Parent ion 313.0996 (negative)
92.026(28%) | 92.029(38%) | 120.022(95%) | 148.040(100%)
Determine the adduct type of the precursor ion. [M-H]-
Neutral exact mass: 314.1067
Formulas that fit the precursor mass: C8H17F2N6O3P (+0.3 ppm), C17H15FN2O3 (+0.7 ppm), C12H24ClO5P (+6.0 ppm), C12H21F3N2S2 (-9.4 ppm); 54 CHNOPSFCl formulas within 10 ppm
Q: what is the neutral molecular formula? C17H15FN2O3
Q: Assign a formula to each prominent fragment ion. 148.040 C8H6NO2-, 120.022 C7H4O2-, 92.026 C6H4O-
Loss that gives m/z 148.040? C9H8FNO
Q: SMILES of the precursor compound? N#Cc1cc(F)ccc1COc1ccc(C(=O)NCCO)cc1
Instrument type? Bruker timsTOF Pro 2
Which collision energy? 40 eV
CCS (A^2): 181.8
